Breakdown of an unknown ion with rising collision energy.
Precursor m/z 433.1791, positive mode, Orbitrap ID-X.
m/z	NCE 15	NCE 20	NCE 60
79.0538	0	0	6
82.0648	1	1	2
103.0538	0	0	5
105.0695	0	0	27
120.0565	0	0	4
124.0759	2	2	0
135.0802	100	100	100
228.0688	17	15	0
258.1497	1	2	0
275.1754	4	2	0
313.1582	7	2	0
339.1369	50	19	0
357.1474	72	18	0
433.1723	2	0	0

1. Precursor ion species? [M+H]+
2. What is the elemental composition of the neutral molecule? C22H28N2O5S
3. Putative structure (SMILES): COc1ccc(CCS(=O)(=O)NCC2CCN(C(=O)Oc3ccccc3)CC2)cc1
